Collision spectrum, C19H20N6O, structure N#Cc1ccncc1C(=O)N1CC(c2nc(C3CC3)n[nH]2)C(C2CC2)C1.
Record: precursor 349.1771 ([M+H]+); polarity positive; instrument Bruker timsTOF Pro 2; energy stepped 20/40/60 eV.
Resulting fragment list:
strong (>30%): 349.1791 [C19H21N6O+]
medium (5-30%): 103.0299 [C6H3N2+] 110.0723 [C5H8N3+] 131.0252 [C7H3N2O+] 190.1343 [C11H16N3+] 202.1350 [C12H16N3+]
weak (<5%): 76.0190 [C5H2N+] 136.0884 [C7H10N3+] 148.0881 [C8H10N3+] 160.0879 [C9H10N3+] 174.1038 [C10H12N3+] 186.1041 [C11H12N3+] 189.1164
